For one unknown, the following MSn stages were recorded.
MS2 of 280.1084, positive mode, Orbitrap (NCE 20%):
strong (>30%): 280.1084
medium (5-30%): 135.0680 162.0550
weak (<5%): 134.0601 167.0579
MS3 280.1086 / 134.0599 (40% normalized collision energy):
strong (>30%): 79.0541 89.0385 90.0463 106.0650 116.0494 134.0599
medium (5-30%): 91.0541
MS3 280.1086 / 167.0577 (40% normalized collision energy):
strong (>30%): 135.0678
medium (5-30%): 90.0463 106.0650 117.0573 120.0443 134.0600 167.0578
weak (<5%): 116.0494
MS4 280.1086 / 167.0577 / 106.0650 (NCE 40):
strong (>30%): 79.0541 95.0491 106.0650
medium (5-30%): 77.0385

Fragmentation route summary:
C16H14N3O2+, minus C8H6N2O gives C8H8NO+
adduct	[M+H]+
formula	C16H13N3O2
smiles	C1CC1c1cc(-c2nc(-c3ccccc3)no2)cc(=O)[nH]1
